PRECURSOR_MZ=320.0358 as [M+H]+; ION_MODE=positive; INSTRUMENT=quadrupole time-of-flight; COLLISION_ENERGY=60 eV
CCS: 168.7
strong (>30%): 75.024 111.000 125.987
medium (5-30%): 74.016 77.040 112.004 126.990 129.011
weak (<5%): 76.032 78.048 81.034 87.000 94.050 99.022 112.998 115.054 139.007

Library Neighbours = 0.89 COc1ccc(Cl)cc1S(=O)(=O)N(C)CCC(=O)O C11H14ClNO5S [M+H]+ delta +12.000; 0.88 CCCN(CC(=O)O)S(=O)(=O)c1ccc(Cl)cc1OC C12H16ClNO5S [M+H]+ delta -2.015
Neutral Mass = 319.0281
Candidate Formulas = C12H14ClNO5S (+1.3 ppm), C8H14ClNO10 (-6.6 ppm), C8H18NO6PS2 (-8.8 ppm); 81 CHNOPSFCl formulas within 10 ppm
Formula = C12H14ClNO5S
Precursor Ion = C12H15ClNO5S+
Smiles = COc1ccc(Cl)cc1S(=O)(=O)NC1CC(C(=O)O)C1
